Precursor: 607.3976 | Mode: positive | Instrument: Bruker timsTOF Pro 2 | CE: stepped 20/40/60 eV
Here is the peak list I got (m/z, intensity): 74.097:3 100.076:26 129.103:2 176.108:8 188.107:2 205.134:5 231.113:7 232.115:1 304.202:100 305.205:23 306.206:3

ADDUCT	[2M+H]+
FORMULA	C17H25N3O2
SMILES	CC(C)N(C)C(=O)NCC1CC(=O)N(C)C1c1ccccc1
